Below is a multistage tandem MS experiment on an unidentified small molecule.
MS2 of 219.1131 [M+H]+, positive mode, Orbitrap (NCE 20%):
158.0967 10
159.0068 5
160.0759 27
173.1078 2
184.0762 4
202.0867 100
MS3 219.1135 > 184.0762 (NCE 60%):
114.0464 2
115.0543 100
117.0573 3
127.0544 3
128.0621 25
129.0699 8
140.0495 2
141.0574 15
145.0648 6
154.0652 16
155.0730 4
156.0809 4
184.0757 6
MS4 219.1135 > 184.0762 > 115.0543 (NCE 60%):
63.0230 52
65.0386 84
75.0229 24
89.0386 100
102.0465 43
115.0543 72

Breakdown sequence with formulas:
C12H15N2O2+ -(H5NO)-> C12H10NO+ -(C3H3NO)-> C9H7+
Formula	C12H14N2O2
Np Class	Amino acids and Peptides; Small peptides; Aminoacids
Smiles	Cn1cc(CC(N)C(=O)O)c2ccccc21
Name	1-Methyl-L-tryptophan
Reported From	Aspergillus fumigatus
